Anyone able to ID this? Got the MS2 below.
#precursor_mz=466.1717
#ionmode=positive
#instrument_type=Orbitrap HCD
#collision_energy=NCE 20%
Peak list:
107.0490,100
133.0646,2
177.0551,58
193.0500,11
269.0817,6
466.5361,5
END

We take [M+NH4]+, so the intact neutral weighs 466.1717 - 18.0338 = 448.1379 Da.
Searched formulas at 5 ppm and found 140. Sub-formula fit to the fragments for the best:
C13H18F2N10O6 0.0 ppm, 100%
C23H28O5S2 +0.1 ppm, 100%
C23H20N4O6 -0.9 ppm, 100%
C22H24O10 +2.1 ppm, 100%
Candidate C22H24O10 preferred (+2.1 ppm, RDBE 11); candidates such as C23H28O5S2 achieve the same coverage only with more heteroatom kinds.
Observed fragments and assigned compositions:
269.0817 C16H13O4+, loss of C6H15NO6
193.0500 C10H9O4+, loss of C12H19NO6
177.0551 C10H9O3+, loss of C12H19NO7
107.0490 C7H7O+, loss of C15H21NO9
Solution: populoside (C22H24O10), SMILES O=C(C=Cc1ccc(O)c(O)c1)OCc1ccccc1OC1OC(CO)C(O)C(O)C1O.
NP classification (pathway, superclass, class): Shikimates and Phenylpropanoids; Phenylpropanoids (C6-C3)
